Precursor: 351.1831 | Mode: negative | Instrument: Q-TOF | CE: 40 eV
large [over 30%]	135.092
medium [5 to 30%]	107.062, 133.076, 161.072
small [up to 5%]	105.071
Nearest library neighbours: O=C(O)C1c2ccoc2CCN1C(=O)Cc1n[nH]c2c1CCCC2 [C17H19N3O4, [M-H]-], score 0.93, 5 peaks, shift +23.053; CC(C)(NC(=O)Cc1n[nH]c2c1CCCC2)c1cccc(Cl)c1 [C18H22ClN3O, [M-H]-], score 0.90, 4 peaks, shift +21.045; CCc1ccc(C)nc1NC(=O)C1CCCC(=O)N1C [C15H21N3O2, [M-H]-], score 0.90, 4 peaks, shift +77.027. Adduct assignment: [M-H]-. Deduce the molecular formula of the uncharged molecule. C20H24N4O2. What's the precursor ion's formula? C20H23N4O2-. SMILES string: O=C(Cc1n[nH]c2c1CCCC2)NC1CCN(Cc2ccccc2)C1=O.
